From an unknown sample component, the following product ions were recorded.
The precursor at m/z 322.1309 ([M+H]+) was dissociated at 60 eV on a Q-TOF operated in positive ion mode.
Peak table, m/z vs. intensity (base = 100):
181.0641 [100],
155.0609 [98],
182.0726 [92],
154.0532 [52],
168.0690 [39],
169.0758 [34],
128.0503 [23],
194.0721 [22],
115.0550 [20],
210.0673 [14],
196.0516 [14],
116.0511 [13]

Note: [M+H]+ assumed; M = 322.1309 - 1.0073 = 321.1236 Da.
Formula: C17H15N5O2, +3.3 ppm, RDBE 13 (one of 44 candidates at 10 ppm).
Major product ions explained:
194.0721 C12H8N3+, loss of C5H8N2O2
182.0726 C11H8N3+, loss of C6H8N2O2
169.0758 C11H9N2+, loss of C6H7N3O2
168.0690 C11H8N2+, loss of C6H8N3O2
155.0609 C10H7N2+, loss of C7H9N3O2
154.0532 C10H6N2+, loss of C7H10N3O2
128.0503 C9H6N+, loss of C8H10N4O2
Interpreted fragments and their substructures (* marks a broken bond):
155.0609 *c1c(C#N)cnc2ccccc12
154.0532 *c1c(C#N)cnc2ccccc12
128.0503 *c1cnc2ccccc2c1*
Best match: Cc1nnc(C2CN(c3c(C#N)cnc4ccccc34)CCO2)o1 [C17H15N5O2]
